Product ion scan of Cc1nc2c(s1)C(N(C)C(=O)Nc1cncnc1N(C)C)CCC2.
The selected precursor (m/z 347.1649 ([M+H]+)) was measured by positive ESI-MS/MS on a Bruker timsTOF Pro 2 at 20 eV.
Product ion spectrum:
# +++, >30%
165.0777, 183.0955, 347.1654
# ++, 5-30%
152.0533, 196.1197
